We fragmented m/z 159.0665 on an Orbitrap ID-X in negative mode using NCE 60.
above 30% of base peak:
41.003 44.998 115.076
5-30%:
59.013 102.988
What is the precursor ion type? [M-H]-. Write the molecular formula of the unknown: C7H12O4. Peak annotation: 115.076 C6H11O2-; 59.013 C2H3O2-; 44.998 CHO2-; 41.003 C2HO-. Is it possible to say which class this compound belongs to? Lipids and lipid-like molecules > Fatty Acyls > Fatty acids and conjugates. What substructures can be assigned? carboxylic acid. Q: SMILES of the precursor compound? CC(C)(CC(=O)O)CC(=O)O. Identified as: 3,3-DIMETHYLGLUTARIC ACID.
